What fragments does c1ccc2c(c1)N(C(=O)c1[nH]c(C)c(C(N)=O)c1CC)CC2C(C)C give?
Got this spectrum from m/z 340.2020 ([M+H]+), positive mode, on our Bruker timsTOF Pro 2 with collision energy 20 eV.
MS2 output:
135.0922   0.048 (C8H11N2+)
136.0759   0.033 (C8H10NO+)
146.0970   0.035 (C10H12N+)
162.0554   0.032 (C9H8NO2+)
162.1282   1.000 (C11H16N+)
179.0820   0.647 (C9H11N2O2+)
188.1076   0.139 (C12H14NO+)
206.1183   0.056
340.2026   0.785 (C20H26N3O2+)
CCS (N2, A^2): 184.4
